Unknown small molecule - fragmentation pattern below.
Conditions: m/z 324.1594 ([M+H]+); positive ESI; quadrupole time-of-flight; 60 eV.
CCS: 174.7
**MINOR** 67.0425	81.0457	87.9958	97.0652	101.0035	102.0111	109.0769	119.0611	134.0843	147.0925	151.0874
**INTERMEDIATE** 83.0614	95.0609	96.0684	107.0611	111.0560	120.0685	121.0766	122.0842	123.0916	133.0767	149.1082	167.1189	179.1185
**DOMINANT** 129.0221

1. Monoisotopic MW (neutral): 323.1513
2. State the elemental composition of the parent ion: C15H23ClN5O+
3. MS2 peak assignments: 167.1189 C9H15N2O+, 129.0221 C5H6ClN2+, 122.0842 C7H10N2+, 121.0766 C7H9N2+, 107.0611 C6H7N2+
4. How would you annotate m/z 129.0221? C5H6ClN2+
5. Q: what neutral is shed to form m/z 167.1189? C6H8ClN3
6. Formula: C15H22ClN5O
7. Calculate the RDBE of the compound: 7
8. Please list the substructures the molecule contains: secondary amine, imidazole, pyrazole, aryl chloride
9. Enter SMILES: Cn1cc(Cl)c(CNCC2CCCOC2c2nccn2C)n1
